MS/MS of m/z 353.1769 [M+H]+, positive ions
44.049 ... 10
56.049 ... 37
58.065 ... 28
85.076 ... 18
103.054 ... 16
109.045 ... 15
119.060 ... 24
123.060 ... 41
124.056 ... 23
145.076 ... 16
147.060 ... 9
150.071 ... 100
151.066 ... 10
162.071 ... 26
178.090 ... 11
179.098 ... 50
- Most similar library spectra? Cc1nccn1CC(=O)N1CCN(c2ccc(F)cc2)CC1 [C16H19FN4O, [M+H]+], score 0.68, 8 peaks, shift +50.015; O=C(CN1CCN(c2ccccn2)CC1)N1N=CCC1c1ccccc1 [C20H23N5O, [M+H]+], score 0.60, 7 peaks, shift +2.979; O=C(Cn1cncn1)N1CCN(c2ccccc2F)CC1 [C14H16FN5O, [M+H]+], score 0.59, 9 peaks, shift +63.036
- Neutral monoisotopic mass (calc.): 352.1699
- Which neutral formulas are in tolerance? C20H21FN4O (-0.9 ppm), C17H30F2OS2 (-2.8 ppm), C11H24N6O7 (-2.9 ppm); 26 CHNOPSFCl formulas within 5 ppm
- Candidate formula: C20H21FN4O
- Which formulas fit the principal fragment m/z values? 179.098 C10H12FN2+, 162.071 C10H9FN+, 150.071 C9H9FN+, 124.056 C7H7FN+, 123.060 C8H8F+, 119.060 C7H7N2+, 58.065 C3H8N+, 56.049 C3H6N+
- Identify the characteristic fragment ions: 109.045 = fluorobenzyl
- What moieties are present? amide, secondary amine, benzene ring, piperazine, imidazole, aryl fluoride
- Predicted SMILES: c1ccc(F)cc1C1CN(C(=O)C(C)n2cnc3ccccc32)CCN1
- Instrument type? Orbitrap ID-X
- Collision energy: NCE 60
